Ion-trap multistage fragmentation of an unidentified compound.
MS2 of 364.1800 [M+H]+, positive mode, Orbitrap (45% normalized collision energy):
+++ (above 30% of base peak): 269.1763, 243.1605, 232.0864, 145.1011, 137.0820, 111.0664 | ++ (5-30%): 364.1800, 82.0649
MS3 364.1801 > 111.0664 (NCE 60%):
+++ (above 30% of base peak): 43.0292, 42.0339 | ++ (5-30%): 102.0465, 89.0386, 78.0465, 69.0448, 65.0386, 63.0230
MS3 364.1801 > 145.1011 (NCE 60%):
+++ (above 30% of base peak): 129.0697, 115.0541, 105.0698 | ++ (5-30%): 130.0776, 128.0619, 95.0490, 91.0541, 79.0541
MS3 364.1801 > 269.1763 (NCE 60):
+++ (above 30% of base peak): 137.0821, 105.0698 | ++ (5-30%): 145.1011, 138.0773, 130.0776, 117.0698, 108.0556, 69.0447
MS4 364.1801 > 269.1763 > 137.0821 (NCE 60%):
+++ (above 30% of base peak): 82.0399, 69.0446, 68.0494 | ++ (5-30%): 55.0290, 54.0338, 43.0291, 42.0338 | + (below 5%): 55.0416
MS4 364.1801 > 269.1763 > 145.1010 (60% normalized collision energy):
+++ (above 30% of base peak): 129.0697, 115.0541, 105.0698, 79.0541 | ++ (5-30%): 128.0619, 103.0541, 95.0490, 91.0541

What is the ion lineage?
C17H26N5O2S+ -(C13H19NO2S)-> C4H7N4+
C17H26N5O2S+ -(C6H13N5O2S)-> C11H13+
C17H26N5O2S+ -(CH5NO2S)-> C16H21N4+ -(C10H12)-> C6H9N4+
C17H26N5O2S+ -(CH5NO2S)-> C16H21N4+ -(C5H8N4)-> C11H13+
formula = C17H25N5O2S
smiles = Cc1ccc(C2CCN(c3nnc(C(C)NS(C)(=O)=O)n3C)C2)cc1
